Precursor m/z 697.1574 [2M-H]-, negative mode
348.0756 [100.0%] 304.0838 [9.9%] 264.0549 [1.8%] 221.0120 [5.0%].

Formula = C16H16ClN3O4
Fragments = 348.0756 C16H15ClN3O4-
Groups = carboxylic acid; amide; benzene ring; morpholine; pyrazole; aryl chloride
Smiles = O=C(O)CC1CN(C(=O)c2cnn(-c3ccc(Cl)cc3)c2)CCO1
Instrument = Bruker timsTOF Pro 2
Collision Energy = 40 eV
Ccs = 239.9
